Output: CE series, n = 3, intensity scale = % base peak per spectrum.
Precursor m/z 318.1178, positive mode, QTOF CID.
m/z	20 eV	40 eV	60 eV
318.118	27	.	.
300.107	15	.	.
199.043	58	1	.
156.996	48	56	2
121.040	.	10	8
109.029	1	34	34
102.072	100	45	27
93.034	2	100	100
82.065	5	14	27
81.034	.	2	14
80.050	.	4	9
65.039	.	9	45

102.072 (C5H9FN+) dominates at low energy and 93.034 (C6H5O+) at high energy.
1. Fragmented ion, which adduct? [M+H]+
2. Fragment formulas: 300.107 C14H19FNO3S+; 199.043 C9H11O3S+; 156.996 C6H5O3S+; 102.072 C5H9FN+; 93.034 C6H5O+; 82.065 C5H8N+; 81.034 C5H5O+; 65.039 C5H5+
3. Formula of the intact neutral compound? C14H20FNO4S
4. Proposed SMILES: CC(C)Oc1ccc(S(=O)(=O)N2CC(F)CC2CO)cc1
